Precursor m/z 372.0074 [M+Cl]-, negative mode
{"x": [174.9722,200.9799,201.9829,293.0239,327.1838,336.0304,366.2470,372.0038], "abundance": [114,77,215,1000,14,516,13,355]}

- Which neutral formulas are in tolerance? C15H13Cl2N3O2 (-1.4 ppm), C14H9F6NS (+6.0 ppm), C15H12ClNO6 (+8.0 ppm); 100 CHNOPSFCl formulas within 10 ppm
- Formula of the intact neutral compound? C15H13Cl2N3O2
- Proposed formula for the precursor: C15H13Cl3N3O2-
- For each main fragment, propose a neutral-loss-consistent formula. 336.0304 C15H12Cl2N3O2-, 293.0239 C14H11Cl2N2O-, 201.9829 C8H6Cl2NO-, 174.9722 C7H5Cl2O-
- Annotation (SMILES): c1(CNC(=O)NC2COc3c2ccc(Cl)c3Cl)cccnc1
- MS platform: Bruker timsTOF Pro 2
- Collision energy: 20 eV
- Collision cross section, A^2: 256.4
